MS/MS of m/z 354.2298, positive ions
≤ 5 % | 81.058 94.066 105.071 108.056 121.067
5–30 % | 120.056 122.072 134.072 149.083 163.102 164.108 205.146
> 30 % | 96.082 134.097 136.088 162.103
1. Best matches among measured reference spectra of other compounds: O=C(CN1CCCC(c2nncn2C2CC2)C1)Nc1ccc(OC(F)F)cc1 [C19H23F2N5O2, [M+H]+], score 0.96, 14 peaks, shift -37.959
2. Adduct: [M+H]+
3. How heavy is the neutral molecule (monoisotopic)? 353.2216
4. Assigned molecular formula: C20H27N5O
5. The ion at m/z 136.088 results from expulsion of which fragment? C13H18N2O
6. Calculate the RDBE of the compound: 10
7. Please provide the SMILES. Cc1cc(C)cc(NC(=O)CN2CCCC(c3nncn3C3CC3)C2)c1
8. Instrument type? Bruker timsTOF Pro 2
9. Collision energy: 60 eV
10. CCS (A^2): 194.1
